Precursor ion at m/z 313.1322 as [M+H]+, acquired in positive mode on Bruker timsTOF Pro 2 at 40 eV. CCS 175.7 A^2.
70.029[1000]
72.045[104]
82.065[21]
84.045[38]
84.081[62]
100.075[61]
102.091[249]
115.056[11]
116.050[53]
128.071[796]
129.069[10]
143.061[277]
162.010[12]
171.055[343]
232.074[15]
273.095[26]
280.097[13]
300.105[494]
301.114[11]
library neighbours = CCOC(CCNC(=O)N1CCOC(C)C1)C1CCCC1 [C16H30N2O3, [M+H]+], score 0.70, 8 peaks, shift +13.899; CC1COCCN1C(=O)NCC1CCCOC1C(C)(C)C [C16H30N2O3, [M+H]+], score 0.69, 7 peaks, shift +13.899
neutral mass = 312.1241
formula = C15H21ClN2O3
precursor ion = C15H22ClN2O3+
smiles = COC(CNC(=O)N1CCOC(C)C1)c1ccc(Cl)cc1
name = N-[2-(4-chlorophenyl)-2-methoxyethyl]-2-methylmorpholine-4-carboxamide
